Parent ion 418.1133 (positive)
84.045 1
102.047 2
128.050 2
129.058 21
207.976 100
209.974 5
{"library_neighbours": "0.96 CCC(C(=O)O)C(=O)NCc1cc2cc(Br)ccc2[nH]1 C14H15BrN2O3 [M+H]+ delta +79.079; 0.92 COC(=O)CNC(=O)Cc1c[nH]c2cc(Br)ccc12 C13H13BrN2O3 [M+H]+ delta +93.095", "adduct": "[M+H]+", "formula": "C20H24BrN3O2", "fragments": "207.976 C9H7BrN+, 129.058 C9H7N+", "smiles": "O=C(NCc1cc2cc(Br)ccc2[nH]1)C1CC(=O)N(C2CCCCC2)C1", "instrument": "Bruker timsTOF Pro 2", "collision_energy": "60 eV", "ccs": "189.9"}
